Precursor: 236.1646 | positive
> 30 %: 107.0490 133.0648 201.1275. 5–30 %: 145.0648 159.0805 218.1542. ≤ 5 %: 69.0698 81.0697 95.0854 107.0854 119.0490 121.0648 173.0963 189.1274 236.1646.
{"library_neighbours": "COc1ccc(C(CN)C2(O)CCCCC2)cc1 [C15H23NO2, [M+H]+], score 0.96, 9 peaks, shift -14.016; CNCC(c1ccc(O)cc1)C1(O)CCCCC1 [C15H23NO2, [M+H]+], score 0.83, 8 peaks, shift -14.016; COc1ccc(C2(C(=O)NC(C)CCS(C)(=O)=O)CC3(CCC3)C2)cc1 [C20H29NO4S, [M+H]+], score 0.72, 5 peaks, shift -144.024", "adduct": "[M+H]+", "formula": "C14H21NO2", "fragments": "218.1542 C14H20NO+; 201.1275 C14H17O+; 173.0963 C12H13O+; 159.0805 C11H11O+; 145.0648 C10H9O+; 133.0648 C9H9O+; 107.0490 C7H7O+; 81.0697 C6H9+", "neutral_losses": "H2O (water) to 218.1542", "rdbe": "5", "class": "Organic oxygen compounds > Organooxygen compounds > Alcohols and polyols", "smiles": "NCC(c1ccc(O)cc1)C1(O)CCCCC1", "instrument": "Orbitrap ID-X", "collision_energy": "NCE 20%"}
